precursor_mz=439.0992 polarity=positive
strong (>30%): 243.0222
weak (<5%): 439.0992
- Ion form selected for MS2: [M+H]+
- What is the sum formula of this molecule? C22H19ClN4O2S
- Identify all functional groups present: amide, aniline nitrogen, benzene ring, pyridine, piperazine, thiophene, pyrimidine
- What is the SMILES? Cc1ccc2nc3sc(C(=O)N4CCN(c5cccc(Cl)c5)CC4)cc3c(=O)n2c1
- Instrument: Orbitrap ID-X
- Which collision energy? NCE 30%
